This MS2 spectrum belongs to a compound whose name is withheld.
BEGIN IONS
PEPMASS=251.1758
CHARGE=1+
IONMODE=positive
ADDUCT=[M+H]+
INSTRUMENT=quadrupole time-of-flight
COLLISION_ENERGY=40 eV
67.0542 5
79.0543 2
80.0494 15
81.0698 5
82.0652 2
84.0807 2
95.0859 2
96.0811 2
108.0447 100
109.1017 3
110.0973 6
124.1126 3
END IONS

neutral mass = 250.1681
precursor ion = C14H23N2O2+
fragments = 110.0973 C7H12N+, 108.0447 C6H6NO+, 81.0698 C6H9+, 80.0494 C5H6N+, 67.0542 C5H7+
formula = C14H22N2O2
rdbe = 5
groups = amide; alcohol; piperidine
smiles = C1CN(C(=O)c2cccn2C)CCC1C(C)CO
